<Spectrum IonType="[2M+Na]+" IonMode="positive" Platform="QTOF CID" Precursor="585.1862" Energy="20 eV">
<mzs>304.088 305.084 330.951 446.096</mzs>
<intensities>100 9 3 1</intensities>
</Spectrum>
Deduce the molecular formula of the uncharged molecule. C13H13F2N3O2.
